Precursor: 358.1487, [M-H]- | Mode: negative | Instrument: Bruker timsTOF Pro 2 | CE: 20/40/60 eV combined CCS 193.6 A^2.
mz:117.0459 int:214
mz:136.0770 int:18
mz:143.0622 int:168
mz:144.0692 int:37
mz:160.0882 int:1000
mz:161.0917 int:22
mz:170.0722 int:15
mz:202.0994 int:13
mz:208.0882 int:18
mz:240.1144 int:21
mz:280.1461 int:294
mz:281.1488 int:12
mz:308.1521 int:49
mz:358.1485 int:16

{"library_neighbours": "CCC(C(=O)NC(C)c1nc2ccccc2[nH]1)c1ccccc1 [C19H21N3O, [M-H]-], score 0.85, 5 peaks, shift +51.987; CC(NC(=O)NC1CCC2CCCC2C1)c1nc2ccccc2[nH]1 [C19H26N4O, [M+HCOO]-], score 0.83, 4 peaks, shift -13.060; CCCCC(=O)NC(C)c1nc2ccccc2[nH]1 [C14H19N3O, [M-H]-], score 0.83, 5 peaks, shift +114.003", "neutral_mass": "359.1558", "candidate_formulas": "C18H19F2N5O (+0.6 ppm), C15H28F3NOS2 (-1.3 ppm), C13H22FN7O2S (+5.6 ppm); 62 CHNOPSFCl formulas within 10 ppm", "formula": "C18H19F2N5O", "fragments": "280.1461 C17H18N3O-, 160.0882 C9H10N3-, 117.0459 C7H5N2-", "smiles": "C#CCCC1(CCC(=O)NC(C)c2nc3ccccc3n2C(F)F)N=N1"}
